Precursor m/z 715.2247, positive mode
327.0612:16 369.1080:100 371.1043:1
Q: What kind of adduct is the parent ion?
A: [2M+Na]+
Q: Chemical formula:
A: C12H21F3N2O4S
Q: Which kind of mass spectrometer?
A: Bruker timsTOF Pro 2
Q: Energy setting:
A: stepped 20/40/60 eV
Q: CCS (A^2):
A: 239.9
